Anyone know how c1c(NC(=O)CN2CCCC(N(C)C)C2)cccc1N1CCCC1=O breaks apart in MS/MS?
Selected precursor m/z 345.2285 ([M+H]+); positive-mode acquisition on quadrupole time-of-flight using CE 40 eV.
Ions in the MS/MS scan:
strong (>30%): 96.082 189.104 300.172
medium (5-30%): 112.077 124.076 201.103 270.161
weak (<5%): 84.081 177.104 203.119 215.081 246.124 254.130 282.161
CCS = 182.9
